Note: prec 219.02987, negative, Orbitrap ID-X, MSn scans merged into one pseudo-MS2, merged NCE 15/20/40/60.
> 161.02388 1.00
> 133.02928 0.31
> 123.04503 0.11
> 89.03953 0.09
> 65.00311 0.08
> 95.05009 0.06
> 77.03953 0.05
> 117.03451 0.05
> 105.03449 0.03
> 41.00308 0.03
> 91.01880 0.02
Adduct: [M-H]-
Candidate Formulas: C11H8O5 (-0.1 ppm), C7H4F4N4 (-0.3 ppm), C9H10F2O2S (+0.9 ppm), C6H11F3O3S (-4.3 ppm); 7 CHNOPSFCl formulas within 5 ppm
Formula: C11H8O5
Precursor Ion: C11H7O5-
Fragments: 161.02388 C9H5O3-, 133.02928 C8H5O2-, 117.03451 C8H5O-
Smiles: O=C(O)COc1ccc2ccc(=O)oc2c1
